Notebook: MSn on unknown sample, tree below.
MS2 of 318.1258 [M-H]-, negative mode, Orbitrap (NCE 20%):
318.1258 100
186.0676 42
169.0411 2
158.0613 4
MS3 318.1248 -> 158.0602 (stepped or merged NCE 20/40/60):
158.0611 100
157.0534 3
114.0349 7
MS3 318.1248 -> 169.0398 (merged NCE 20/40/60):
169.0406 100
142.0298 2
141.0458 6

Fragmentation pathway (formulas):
C19H16N3O2- -(C9H8N2O)-> C10H8NO-
C19H16N3O2- -(C9H11NO)-> C10H5N2O-
Give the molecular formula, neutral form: C19H17N3O2
Any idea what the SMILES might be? O=C(CCc1ccccc1)NN=Cc1ccc2cccc(O)c2n1
Identified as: N'-((8-Hydroxy-2-quinolinyl)methylene)-3-phenylpropanohydrazide
